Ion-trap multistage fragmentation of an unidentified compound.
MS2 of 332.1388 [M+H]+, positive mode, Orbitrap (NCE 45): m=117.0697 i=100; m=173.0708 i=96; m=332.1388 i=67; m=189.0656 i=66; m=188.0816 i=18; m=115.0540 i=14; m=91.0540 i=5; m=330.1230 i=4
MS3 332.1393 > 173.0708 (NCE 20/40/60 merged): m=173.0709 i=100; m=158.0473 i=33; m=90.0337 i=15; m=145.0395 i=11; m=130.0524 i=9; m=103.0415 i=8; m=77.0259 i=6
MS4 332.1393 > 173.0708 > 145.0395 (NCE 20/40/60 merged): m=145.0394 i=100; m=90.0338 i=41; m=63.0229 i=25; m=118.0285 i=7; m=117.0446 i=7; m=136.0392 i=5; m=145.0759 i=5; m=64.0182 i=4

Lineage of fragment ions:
C20H18N3O2+ -(C10H9NO)-> C10H9N2O+ -(C2H4)-> C8H5N2O+
Formula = C20H17N3O2
Smiles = CCc1nc2cc(-c3noc(C4(c5ccccc5)CC4)n3)ccc2o1
